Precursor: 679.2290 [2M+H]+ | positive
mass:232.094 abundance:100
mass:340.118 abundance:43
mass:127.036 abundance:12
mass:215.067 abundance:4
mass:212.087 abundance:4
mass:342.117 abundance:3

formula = C17H19F2NO2S
fragments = 215.067 C14H9F2+; 212.087 C14H11FN+
smiles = CC(C)S(=O)(=O)Cc1cccc(NCc2ccc(F)c(F)c2)c1
name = N-[(3,4-difluorophenyl)methyl]-3-[(propane-2-sulfonyl)methyl]aniline
instrument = Bruker timsTOF Pro 2
collision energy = stepped 20/40/60 eV
ccs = 242.1
